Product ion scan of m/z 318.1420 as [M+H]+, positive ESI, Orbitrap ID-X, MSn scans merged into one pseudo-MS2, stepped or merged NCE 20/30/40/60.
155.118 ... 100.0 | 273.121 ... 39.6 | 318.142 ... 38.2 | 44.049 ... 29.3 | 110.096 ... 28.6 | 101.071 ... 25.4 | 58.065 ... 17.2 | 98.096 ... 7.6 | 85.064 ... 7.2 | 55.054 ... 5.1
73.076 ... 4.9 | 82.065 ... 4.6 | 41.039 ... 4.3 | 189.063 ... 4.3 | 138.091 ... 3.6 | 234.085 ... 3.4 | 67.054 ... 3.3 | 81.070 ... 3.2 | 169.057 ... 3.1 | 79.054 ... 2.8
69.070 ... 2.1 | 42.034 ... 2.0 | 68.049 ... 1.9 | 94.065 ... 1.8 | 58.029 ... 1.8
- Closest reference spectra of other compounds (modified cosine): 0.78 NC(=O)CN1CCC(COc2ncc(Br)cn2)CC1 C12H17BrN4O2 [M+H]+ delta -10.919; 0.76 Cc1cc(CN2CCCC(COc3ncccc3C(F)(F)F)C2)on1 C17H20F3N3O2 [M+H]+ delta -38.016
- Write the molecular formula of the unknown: C14H18F3N3O2
- Any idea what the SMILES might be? FC(F)(F)c1cccnc1OCC1CCCN(CC(N)=O)C1
